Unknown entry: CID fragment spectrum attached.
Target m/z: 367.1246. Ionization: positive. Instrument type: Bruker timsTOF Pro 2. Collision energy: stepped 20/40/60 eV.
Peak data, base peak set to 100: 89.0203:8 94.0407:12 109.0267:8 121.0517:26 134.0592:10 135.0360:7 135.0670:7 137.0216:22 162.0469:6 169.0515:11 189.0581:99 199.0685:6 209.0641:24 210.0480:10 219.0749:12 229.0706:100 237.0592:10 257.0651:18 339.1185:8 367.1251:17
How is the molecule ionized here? [M+H]+. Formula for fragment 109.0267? C4H4F3+. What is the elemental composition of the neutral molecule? C14H13F3N8O. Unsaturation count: 11. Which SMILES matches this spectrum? FC(F)(F)C1(c2nc(C3CC3)no2)CCN(c2nccn3nnnc23)C1.
